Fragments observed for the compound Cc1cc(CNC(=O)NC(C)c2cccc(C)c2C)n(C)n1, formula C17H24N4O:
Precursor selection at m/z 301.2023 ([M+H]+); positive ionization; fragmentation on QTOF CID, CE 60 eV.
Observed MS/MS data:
[77.0393, 5] (C6H5+)
[79.0554, 6]
[82.0663, 2]
[91.0551, 29] (C7H7+)
[95.0615, 11] (C5H7N2+)
[97.0768, 21] (C5H9N2+)
[103.0552, 6] (C8H7+)
[105.0707, 43] (C8H9+)
[109.0768, 100] (C6H9N2+)
[115.0553, 25] (C9H7+)
[117.0705, 22] (C9H9+)
[118.0782, 13] (C9H10+)
[124.0878, 3] (C6H10N3+)
[131.0863, 19] (C10H11+)
[133.1019, 21] (C10H13+)
[152.0826, 27] (C7H10N3O+)
CCS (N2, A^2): 174.9
